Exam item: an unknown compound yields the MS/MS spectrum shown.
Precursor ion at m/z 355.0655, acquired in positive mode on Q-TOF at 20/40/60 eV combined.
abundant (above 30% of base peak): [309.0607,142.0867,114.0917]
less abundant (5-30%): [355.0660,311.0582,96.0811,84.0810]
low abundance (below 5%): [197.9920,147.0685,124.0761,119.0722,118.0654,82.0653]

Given [M+H]+, one obtains M = 355.0655 - 1.0073 = 354.0582 Da.
The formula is C15H19BrN2O3 (+0.9 ppm, RDBE 7).
Major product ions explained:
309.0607 C14H18BrN2O+, loss of formic acid (or H2O + CO) (CH2O2)
142.0867 C7H12NO2+, loss of C8H8BrNO
114.0917 C6H12NO+, loss of C9H8BrNO2
96.0811 C6H10N+, loss of C9H10BrNO3
84.0810 C5H10N+, loss of C10H10BrNO3
Each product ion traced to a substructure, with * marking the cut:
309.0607 *C1(C)CCCN1CC(=O)Nc1ccc(C)cc1Br
142.0867 *CN1CCCC1(C)C(=O)O
114.0917 *C(=O)C1(C)CCCN1*
96.0811 *CN1CCCC1(*)C
These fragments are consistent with 1-{[(2-bromo-4-methylphenyl)carbamoyl]methyl}-2-methylpyrrolidine-2-carboxylic acid, C15H19BrN2O3 (Cc1ccc(NC(=O)CN2CCCC2(C)C(=O)O)c(Br)c1).
